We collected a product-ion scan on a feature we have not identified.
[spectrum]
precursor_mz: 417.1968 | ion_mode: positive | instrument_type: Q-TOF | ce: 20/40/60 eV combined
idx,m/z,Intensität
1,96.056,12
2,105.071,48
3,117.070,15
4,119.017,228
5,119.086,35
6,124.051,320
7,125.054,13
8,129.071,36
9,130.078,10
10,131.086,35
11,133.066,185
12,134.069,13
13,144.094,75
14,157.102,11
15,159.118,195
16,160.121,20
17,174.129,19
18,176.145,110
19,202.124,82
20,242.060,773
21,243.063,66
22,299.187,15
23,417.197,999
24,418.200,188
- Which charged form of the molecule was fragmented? [M+H]+
- What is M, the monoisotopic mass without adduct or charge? 416.1882
- Which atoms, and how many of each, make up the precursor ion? C21H29N4O3S+
- Exercise: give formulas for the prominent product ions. 159.118 C12H15+, 124.051 C5H6N3O+, 119.017 C4H7O2S+
- Suggest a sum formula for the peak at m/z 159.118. C12H15+
- Interpret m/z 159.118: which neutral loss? C9H14N4O3S
- Suggest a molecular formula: C21H28N4O3S
- how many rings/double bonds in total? 10
- What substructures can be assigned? urea, benzene ring, pyrrolidine, pyrazole
- Proposed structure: Cc1cc(C)cc(C2CCN(C(=O)Nc3cc(C)nn3C3CCS(=O)(=O)C3)C2)c1
